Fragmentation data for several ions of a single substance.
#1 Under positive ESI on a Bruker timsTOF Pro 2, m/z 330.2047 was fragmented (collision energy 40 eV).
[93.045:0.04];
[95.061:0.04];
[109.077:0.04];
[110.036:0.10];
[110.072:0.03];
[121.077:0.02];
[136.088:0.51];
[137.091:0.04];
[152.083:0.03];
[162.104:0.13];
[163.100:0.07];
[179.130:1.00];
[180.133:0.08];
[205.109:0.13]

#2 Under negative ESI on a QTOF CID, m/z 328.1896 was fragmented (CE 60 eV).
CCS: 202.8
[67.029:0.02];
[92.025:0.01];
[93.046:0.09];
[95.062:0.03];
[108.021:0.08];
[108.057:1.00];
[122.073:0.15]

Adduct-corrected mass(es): 329.1974 from 330.2047 as [M+H]+, 329.1969 from 328.1896 as [M-H]-.
Q: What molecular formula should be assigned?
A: C16H23N7O
Q: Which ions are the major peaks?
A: from the [M-H]- precursor, 122.073 C6H8N3-; 108.057 C5H6N3-; 108.021 C4H2N3O-; 93.046 C5H5N2-
Q: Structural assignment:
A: Cc1nccc(N2CCN(C(=O)Nc3cnn(C(C)C)c3)CC2)n1
